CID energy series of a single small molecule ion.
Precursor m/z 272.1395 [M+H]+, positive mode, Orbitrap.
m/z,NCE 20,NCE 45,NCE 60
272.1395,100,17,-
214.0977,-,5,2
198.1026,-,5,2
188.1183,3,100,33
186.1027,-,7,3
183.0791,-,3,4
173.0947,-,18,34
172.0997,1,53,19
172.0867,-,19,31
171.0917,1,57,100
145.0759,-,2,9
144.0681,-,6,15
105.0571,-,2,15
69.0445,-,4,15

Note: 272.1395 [C15H18N3O2+] is the top peak at low CE, replaced by 171.0917 [C11H11N2+] once the energy is high.
Fragments: 188.1183 C11H14N3+, 173.0947 C10H11N3+, 172.0997 C11H12N2+, 172.0867 C10H10N3+, 171.0917 C11H11N2+, 144.0681 C9H8N2+, 69.0445 C3H5N2+
Formula: C15H17N3O2
Smiles: CC(NC(=O)C1(O)CC1)c1ccc(-n2ccnc2)cc1
